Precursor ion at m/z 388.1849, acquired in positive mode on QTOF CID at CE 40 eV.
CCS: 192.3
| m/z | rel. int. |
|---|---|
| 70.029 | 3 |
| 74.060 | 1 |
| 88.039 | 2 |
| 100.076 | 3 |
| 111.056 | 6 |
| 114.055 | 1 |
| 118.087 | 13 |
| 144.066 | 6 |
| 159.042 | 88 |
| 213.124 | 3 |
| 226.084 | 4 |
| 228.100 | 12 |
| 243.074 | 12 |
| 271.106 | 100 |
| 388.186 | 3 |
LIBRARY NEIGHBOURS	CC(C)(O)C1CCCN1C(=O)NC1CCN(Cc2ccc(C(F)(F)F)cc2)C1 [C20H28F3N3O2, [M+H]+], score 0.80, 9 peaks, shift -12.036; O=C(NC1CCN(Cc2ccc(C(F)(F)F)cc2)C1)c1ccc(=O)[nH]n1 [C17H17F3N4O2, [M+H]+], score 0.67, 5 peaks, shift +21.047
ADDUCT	[M+H]+
NEUTRAL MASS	387.1770
FORMULA	C18H24F3N3O3
DIAGNOSTIC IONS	100.076 = methylene-morpholinium
SMILES	O=C(NC1CCN(Cc2ccc(C(F)(F)F)cc2)C1)N1CCOC(CO)C1
